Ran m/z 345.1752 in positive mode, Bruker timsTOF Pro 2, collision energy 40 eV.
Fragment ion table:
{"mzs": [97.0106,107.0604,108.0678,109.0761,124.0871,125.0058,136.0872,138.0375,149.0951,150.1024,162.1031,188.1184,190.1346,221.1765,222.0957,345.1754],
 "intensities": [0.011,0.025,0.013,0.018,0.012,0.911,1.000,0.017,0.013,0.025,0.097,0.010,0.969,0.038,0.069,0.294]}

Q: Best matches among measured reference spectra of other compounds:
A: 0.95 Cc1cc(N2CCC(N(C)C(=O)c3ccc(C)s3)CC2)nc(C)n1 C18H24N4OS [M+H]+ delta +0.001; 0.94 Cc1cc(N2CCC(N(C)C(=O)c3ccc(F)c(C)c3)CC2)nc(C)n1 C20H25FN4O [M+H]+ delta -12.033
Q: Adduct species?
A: [M+H]+
Q: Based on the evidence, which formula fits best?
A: C18H24N4OS
Q: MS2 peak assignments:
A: 222.0957 C12H16NOS+; 221.1765 C12H21N4+; 190.1346 C11H16N3+; 162.1031 C9H12N3+; 136.0872 C7H10N3+; 125.0058 C6H5OS+
Q: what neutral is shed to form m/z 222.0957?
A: C6H9N3
Q: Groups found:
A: amide; piperidine; thiophene; pyrimidine
Q: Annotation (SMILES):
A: Cc1cc(N2CCC(N(C)C(=O)c3sccc3C)CC2)nc(C)n1
